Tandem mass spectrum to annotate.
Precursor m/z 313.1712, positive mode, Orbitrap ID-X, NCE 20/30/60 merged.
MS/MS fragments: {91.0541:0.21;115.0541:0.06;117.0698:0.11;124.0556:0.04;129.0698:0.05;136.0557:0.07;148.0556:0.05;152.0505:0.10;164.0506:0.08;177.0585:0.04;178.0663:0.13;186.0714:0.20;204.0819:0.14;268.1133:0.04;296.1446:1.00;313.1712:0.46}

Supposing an [M+H]+ ion, M works out to 313.1712 - 1.0073 = 312.1639 Da.
The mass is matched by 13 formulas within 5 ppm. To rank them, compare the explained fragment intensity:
C19H21FN2O +0.4 ppm, 100%
C12H29N2O3PS +0.9 ppm, 73%
C9H19F3N8O +1.7 ppm, 69%
C13H29ClN2O2S +0.3 ppm, 57%
The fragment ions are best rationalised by C19H21FN2O (delta +0.4 ppm, RDBE 10).
Interpretation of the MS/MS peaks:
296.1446 C19H19FNO+, loss of ammonia (H3N)
204.0819 C12H11FNO+, loss of C7H11N
186.0714 C12H9FN+, loss of C7H13NO
178.0663 C10H9FNO+, loss of C9H13N
164.0506 C9H7FNO+, loss of C10H15N
152.0505 C8H7FNO+, loss of C11H15N
136.0557 C8H7FN+, loss of C11H15NO
117.0698 C9H9+, loss of C10H13FN2O
91.0541 C7H7+, loss of C12H15FN2O; benzyl/tropylium
Fragments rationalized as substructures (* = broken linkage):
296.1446 *C(=O)c1c(F)cccc1N1CCC(Cc2ccccc2)CC1
204.0819 *C(=O)c1c(F)cccc1N1CCC(*)CC1
91.0541 *Cc1ccccc1
Answer: C19H21FN2O, NC(=O)c1c(F)cccc1N1CCC(Cc2ccccc2)CC1
